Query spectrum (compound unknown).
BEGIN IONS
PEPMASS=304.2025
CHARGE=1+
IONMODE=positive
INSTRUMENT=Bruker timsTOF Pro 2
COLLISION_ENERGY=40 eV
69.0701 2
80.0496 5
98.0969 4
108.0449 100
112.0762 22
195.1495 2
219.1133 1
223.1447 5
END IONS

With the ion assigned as [M+H]+, the free molecule has mass 304.2025 - 1.0073 = 303.1952.
With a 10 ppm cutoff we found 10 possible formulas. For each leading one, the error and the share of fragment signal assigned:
C10H25N9S -0.5 ppm, 100%
C17H25N3O2 +1.8 ppm, 100%
C12H26ClN7 +4.6 ppm, 100%
Explained-intensity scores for C17H25N3O2 and C10H25N9S are indistinguishable; the molecular formula is C17H25N3O2 (+1.8 ppm, RDBE 7).
Formulas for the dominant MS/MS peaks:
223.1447 C12H19N2O2+, loss of C5H7N
112.0762 C6H10NO+, loss of C11H16N2O
108.0449 C6H6NO+, loss of C11H20N2O
98.0969 C6H12N+, loss of C11H14N2O2
80.0496 C5H6N+, loss of C12H20N2O2
Observed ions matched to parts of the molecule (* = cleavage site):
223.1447 *C(=O)N1CCC(C(=O)N2CCCCC2)CC1
112.0762 *C(=O)N1CCCCC1
108.0449 *C(=O)c1cccn1C
80.0496 *c1cccn1C
Annotation: C1CN(C(=O)c2cccn2C)CCC1C(=O)N1CCCCC1, C17H25N3O2
